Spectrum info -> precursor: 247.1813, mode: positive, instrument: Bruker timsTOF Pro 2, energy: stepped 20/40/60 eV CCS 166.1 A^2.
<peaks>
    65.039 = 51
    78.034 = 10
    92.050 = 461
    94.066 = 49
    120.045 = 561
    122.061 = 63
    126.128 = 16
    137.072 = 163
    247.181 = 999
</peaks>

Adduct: [M+H]+
Formula: C15H22N2O
Fragments: 137.072 C7H9N2O+; 122.061 C7H8NO+; 120.045 C7H6NO+; 92.050 C6H6N+; 65.039 C5H5+
Groups: amide; pyridine
Smiles: Cc1ncccc1C(=O)NC1CCCCC1(C)C
